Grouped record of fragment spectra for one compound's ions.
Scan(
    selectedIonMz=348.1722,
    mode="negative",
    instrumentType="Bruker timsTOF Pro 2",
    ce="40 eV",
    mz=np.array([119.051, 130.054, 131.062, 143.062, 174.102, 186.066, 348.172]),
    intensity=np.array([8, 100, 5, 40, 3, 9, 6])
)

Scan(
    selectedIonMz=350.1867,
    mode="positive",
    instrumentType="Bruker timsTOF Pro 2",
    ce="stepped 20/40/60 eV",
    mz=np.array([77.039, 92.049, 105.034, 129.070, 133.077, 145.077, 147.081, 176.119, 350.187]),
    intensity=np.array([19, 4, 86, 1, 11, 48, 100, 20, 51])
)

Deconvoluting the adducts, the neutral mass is 349.1795 from 348.1722 as [M-H]-, 349.1794 from 350.1867 as [M+H]+.
{"formula": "C21H23N3O2", "fragments": "from the [M+H]+ precursor, 176.119 C10H14N3+; 147.081 C10H11O+; 145.077 C9H9N2+; 105.034 C7H5O+; 77.039 C6H5+", "smiles": "CN(CCc1nc2ccccc2[nH]1)C(=O)C1(c2ccccc2)CCCO1"}
